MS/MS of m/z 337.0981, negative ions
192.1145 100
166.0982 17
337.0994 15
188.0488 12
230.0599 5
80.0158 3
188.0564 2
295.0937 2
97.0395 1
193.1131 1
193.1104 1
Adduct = [M-H]-
Neutral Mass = 338.1049
Formula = C14H18N4O4S
Smiles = O=S(=O)(Cc1ccon1)N1CCN(Cc2ncccc2O)CC1
Instrument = Bruker timsTOF Pro 2
Collision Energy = 20 eV
Ccs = 168.7
